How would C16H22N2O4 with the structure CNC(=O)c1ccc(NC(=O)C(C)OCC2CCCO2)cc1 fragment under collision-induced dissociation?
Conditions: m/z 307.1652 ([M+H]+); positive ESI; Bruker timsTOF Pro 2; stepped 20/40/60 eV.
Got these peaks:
**STRONG, above 30% of base peak** 151.087	85.064	120.045
**MEDIUM, 5-30%** 146.060	120.081	177.103	223.108	307.166	94.065	129.091	67.054	92.050
**WEAK, below 5%** 148.076	91.054	117.057	118.065	77.038	174.055	192.067	103.055
